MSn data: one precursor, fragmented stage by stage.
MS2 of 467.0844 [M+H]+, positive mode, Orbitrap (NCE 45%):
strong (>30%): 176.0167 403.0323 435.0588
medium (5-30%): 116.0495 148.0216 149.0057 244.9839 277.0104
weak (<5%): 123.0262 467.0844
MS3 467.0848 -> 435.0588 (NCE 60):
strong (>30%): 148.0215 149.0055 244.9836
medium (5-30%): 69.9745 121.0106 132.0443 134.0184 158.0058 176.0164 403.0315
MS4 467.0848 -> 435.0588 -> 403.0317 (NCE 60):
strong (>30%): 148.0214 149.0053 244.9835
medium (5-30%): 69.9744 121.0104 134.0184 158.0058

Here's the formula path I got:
C22H19N4O4S2+ -(CH4O)-> C21H15N4O3S2+ -(CH4O)-> C20H11N4O2S2+
FORMULA	C22H18N4O4S2
SMILES	COC(=O)Nc1sc(-c2nc(-c3ccccc3)c(NC(=O)OC)s2)nc1-c1ccccc1
